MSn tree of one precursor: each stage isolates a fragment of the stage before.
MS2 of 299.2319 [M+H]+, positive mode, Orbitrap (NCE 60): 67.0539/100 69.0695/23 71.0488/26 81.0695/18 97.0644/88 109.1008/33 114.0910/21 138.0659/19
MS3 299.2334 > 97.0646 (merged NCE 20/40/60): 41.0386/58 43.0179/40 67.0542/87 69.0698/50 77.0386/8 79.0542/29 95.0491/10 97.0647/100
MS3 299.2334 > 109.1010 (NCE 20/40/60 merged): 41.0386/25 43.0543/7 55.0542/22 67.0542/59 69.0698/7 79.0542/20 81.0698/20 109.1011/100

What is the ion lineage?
C16H31N2O3+ -(C10H22N2O2)-> C6H9O+
C16H31N2O3+ -(C8H18N2O3)-> C8H13+
Neutral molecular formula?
C16H30N2O3
Structure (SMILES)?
CCC1(CC)C(NC(=O)C(N)C2CCOCC2)CC1OC
